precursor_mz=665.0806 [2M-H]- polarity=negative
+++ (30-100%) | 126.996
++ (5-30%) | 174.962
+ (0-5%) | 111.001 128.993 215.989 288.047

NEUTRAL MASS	333.0438
FORMULA	C13H16ClNO5S
FRAGMENTS	288.047 C12H15ClNO3S-; 174.962 C6H4ClO2S-; 126.996 C6H4ClO-; 111.001 C6H4Cl-
SMILES	CC1CCC(O)CN1S(=O)(=O)c1ccc(C(=O)O)c(Cl)c1
INSTRUMENT	Bruker timsTOF Pro 2
COLLISION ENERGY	60 eV
CCS	246.5
